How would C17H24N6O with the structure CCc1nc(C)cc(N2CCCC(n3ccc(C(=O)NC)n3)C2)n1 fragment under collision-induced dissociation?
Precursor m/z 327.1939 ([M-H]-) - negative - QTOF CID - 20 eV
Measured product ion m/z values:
64.0065 ... 0.041 (C3N2-), 67.0301 ... 0.276 (C3H3N2-), 124.0507 ... 1.000 (C5H6N3O-), 136.0877 ... 0.395 (C7H10N3-), 327.1928 ... 0.100 (C17H23N6O-)
